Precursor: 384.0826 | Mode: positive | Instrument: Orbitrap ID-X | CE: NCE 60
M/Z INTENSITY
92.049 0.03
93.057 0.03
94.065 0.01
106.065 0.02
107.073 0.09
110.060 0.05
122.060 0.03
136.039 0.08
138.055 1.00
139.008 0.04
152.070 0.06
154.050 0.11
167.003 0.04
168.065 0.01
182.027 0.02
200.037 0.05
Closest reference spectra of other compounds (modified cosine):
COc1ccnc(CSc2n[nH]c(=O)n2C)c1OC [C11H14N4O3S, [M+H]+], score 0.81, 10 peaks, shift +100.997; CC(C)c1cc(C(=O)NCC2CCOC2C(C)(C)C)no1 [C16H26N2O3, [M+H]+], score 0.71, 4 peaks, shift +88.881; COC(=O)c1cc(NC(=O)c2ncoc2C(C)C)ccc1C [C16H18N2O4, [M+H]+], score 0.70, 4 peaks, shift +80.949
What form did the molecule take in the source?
[M+H]+
Candidate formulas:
C16H15F2N3O4S (+0.5 ppm), C12H14FN9OS2 (+1.7 ppm), C20H18NO3PS (+2.1 ppm), C11H10FN9O6 (+4.0 ppm), C12H14F4N5O3P (-4.5 ppm); 82 CHNOPSFCl formulas within 5 ppm
Deduce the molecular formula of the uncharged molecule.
C16H15F2N3O4S
What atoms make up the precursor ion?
C16H16F2N3O4S+
Structure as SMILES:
COc1ccnc(C[S+]([O-])c2nc3ccc(OC(F)F)cc3[nH]2)c1OC
Assigned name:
pantoprazole
